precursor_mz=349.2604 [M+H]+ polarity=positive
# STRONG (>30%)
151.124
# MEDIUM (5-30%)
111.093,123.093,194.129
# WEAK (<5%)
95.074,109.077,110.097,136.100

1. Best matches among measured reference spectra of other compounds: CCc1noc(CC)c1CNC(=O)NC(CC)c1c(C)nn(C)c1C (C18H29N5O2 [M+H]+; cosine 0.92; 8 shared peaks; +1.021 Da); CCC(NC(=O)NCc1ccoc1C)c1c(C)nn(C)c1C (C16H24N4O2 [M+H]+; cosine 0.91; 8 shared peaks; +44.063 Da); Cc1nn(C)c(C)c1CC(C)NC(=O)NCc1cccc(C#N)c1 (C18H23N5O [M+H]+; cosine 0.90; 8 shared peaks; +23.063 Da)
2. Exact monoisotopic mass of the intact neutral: 348.2525
3. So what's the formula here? C19H32N4O2
4. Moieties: urea, pyrazole
5. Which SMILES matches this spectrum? CCOC1CC(NC(=O)NC(CC)c2c(C)nn(C)c2C)C12CCC2
6. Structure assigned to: 3-{3-ethoxyspiro[3.3]heptan-1-yl}-1-[1-(1,3,5-trimethyl-1H-pyrazol-4-yl)propyl]urea
7. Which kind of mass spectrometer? Bruker timsTOF Pro 2
8. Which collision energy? 40 eV
9. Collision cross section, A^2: 196.2
